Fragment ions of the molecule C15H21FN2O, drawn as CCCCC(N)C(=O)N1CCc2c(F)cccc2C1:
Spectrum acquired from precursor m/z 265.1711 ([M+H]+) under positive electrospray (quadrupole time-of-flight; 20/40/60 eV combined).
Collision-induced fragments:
Strong (>30%): [152.0877 [C9H11FN+] 86.0967 [C5H12N+]]
Medium (5-30%): [265.1705 123.0615 [C8H8F+] 117.0582]
Weak (<5%): [135.0616 [C9H8F+] 132.0812 [C9H10N+] 69.0699 [C5H9+]]
